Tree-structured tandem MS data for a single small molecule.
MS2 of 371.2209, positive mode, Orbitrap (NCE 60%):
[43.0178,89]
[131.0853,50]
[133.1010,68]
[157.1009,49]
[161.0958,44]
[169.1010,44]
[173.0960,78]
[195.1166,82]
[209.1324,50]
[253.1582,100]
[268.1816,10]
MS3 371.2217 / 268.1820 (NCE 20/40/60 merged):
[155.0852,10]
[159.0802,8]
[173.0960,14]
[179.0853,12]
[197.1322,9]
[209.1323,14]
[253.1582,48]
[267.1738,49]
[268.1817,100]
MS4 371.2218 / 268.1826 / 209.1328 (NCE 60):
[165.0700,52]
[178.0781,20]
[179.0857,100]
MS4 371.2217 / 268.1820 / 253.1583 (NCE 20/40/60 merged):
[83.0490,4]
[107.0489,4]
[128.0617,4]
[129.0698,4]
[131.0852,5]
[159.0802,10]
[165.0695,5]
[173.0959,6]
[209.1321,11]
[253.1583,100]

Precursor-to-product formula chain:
C23H31O4+, minus C4H7O3 gives C19H24O+, minus C3H7O gives C16H17+
C23H31O4+, minus C4H7O3 gives C19H24O+, minus CH3 gives C18H21O+
Adduct: [M+H]+
Formula: C23H30O4
Class: Steroids and steroid derivatives / Pregnane steroids
Smiles: CC(=O)OC1(C(C)=O)CCC2C3C=C(C)C4=CC(=O)CCC4C3CCC21C
Name: Nomegestrol acetate
